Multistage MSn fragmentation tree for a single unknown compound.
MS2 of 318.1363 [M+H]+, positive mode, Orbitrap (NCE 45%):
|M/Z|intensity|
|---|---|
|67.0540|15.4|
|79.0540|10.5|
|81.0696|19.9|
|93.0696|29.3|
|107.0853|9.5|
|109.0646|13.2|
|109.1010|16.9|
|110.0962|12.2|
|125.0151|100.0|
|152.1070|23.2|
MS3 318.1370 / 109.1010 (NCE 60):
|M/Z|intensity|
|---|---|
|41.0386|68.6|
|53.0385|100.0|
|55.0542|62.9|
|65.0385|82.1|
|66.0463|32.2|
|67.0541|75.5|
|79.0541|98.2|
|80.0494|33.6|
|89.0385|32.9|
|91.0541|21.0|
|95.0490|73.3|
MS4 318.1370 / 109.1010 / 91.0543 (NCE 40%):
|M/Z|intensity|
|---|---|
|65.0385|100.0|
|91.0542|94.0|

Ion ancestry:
C17H21ClN3O+, minus C9H8ClN3O gives C8H13+, minus CH6 gives C7H7+
1. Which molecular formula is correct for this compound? C17H20ClN3O
2. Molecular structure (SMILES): c1cc(Cl)ccc1Cc1noc(CC2CC3CCC(C2)N3)n1
